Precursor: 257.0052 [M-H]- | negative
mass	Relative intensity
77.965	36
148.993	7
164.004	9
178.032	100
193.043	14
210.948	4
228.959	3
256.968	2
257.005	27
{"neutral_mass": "258.0133", "candidate_formulas": "C6H8F2N2O5S (+1.1 ppm), C8H5F2N4O2P (+2.6 ppm), C9H10N2O3S2 (-3.1 ppm); 20 CHNOPSFCl formulas within 5 ppm", "formula": "C9H10N2O3S2", "precursor_ion": "C9H9N2O3S2-", "fragments": "178.032 C9H8NOS-; 148.993 C7H3NOS-; 77.965 NO2S-", "rdbe": "6", "class": "Organoheterocyclic compounds / Benzothiazoles", "smiles": "CCOc1ccc2nc(S(N)(=O)=O)sc2c1", "name": "ethoxzolamide", "instrument": "Orbitrap ID-X", "collision_energy": "20% (normalized)"}
